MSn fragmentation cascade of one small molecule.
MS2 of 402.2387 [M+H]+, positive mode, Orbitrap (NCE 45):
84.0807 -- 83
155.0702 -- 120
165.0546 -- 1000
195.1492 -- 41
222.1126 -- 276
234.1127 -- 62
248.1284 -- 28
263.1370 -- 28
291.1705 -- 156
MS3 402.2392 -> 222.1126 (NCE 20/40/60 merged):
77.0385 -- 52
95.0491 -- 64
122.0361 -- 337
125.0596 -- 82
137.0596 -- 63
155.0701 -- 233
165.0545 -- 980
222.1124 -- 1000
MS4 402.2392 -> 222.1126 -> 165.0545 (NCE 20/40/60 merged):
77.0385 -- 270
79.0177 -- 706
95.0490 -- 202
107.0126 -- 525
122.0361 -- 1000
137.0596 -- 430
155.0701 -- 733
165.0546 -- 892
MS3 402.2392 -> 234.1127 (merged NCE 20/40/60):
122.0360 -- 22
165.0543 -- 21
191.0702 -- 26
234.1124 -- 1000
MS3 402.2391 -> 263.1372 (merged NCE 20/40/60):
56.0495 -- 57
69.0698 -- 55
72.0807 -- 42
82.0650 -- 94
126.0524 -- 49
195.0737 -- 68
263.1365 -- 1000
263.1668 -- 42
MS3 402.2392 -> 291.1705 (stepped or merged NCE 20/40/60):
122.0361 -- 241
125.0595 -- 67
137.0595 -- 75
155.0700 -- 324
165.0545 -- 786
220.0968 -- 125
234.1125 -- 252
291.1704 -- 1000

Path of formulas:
C22H32N3O4+ -(C10H16N2O)-> C12H16NO3+ -(C3H7N)-> C9H9O3+
C22H32N3O4+ -(C9H16N2O)-> C13H16NO3+
C22H32N3O4+ -(C8H13NO)-> C14H19N2O3+
C22H32N3O4+ -(C6H9NO)-> C16H23N2O3+
{"formula": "C22H31N3O4", "name": "1-(CYCLOPROPYLMETHYL)-3-[4-(3,5-DIMETHOXYBENZOYL)-1,4-DIAZEPAN-1-YL]PYRROLIDIN-2-ONE", "smiles": "COc1cc(OC)cc(C(=O)N2CCCN(C3CCN(CC4CC4)C3=O)CC2)c1"}
